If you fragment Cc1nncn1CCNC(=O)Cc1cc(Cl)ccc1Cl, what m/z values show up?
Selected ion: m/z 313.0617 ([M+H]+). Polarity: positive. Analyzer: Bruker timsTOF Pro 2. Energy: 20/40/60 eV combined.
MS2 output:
# M/Z	norm. int.	ion
123.000	75	C7H4Cl+
124.007	31	C7H5Cl+
158.977	841	C7H5Cl2+
230.014	999	C10H10Cl2NO+
313.061	46	C13H15Cl2N4O+
